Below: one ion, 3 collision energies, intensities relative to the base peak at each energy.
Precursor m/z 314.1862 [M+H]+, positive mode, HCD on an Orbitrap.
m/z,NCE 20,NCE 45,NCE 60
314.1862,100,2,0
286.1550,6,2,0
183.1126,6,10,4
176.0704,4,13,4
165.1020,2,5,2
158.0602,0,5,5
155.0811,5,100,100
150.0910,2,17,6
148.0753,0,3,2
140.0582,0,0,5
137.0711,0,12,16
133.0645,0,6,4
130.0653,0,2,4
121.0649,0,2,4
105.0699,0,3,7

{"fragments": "176.0704 C10H10NO2+, 150.0910 C9H12NO+, 137.0711 C7H9N2O+", "formula": "C18H23N3O2", "smiles": "CCn1nc(C(C)C)cc1C(=O)N1CCc2ccc(O)cc2C1"}
